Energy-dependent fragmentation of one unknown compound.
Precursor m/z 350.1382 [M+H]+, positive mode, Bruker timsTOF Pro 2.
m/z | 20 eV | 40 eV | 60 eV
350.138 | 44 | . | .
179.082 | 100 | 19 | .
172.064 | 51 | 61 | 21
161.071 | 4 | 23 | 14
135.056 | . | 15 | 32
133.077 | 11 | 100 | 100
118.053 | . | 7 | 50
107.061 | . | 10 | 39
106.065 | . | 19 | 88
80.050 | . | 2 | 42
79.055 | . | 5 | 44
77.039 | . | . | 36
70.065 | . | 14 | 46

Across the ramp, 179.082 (C9H11N2O2+) is the base peak at the low end and 133.077 (C8H9N2+) at the high end.
1. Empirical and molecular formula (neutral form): C16H20ClN5O2
2. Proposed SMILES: O=C(c1c[nH]nc1C1CCOCC1)N1CCC(n2cc(Cl)cn2)C1
